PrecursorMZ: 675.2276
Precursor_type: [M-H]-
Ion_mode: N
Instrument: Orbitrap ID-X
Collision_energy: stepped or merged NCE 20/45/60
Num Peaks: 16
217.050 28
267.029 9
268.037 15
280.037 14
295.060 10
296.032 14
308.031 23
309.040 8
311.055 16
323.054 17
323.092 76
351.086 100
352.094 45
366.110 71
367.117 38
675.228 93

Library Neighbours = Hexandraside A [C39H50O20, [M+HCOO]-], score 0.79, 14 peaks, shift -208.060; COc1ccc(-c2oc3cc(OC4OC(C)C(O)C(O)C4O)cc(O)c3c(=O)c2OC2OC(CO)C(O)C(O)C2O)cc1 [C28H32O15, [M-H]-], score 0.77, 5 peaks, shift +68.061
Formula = C33H40O15
Precursor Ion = C33H39O15-
Fragments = 367.117 C21H19O6-; 366.110 C21H18O6-; 352.094 C20H16O6-; 351.086 C20H15O6-; 323.092 C19H15O5-; 323.054 C18H11O6-; 311.055 C17H11O6-; 308.031 C17H8O6-
Class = Flavonoids / Flavonoid glycosides
Np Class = Shikimates and Phenylpropanoids; Flavonoids
Smiles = COc1ccc(-c2oc3c(CC=C(C)C)c(O)cc(O)c3c(=O)c2OC2OC(C)C(O)C(O)C2OC2OC(CO)C(O)C(O)C2O)cc1
Name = Sagittatoside A
Main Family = Berberidaceae
